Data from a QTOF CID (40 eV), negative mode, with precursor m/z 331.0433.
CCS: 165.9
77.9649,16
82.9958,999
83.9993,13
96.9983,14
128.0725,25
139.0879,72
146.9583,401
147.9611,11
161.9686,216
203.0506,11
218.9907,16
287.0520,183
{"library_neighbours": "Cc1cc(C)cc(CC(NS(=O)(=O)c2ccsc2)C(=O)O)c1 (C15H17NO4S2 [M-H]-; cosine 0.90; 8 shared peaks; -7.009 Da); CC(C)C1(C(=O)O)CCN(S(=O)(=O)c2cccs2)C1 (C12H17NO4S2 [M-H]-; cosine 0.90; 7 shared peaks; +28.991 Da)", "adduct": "[M-H]-", "formula": "C12H16N2O5S2", "precursor_ion": "C12H15N2O5S2-", "fragments": "161.9686 C4H4NO2S2-; 146.9583 C4H3O2S2-; 82.9958 C4H3S-", "groups": "carboxylic acid, amide, sulfonamide, piperidine, thiophene", "smiles": "O=C(O)C1CCCN(C(=O)CNS(=O)(=O)c2cccs2)C1", "name": "1-[2-(thiophene-2-sulfonamido)acetyl]piperidine-3-carboxylic acid"}
